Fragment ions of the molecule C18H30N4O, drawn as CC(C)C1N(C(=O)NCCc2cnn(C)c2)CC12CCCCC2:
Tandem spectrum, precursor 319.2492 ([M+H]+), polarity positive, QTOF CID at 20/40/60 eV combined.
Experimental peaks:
#m/z  Abund
81.0703  8
82.0654  3
93.0703  4
95.0862  34
109.0774  81
112.1126  4
126.1021  18
137.1333  11
138.0927  12
152.0837  100
152.1445  9
165.1278  3
168.1755  23
181.1094  15
194.1545  76
319.2498  59
CCS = 179.6
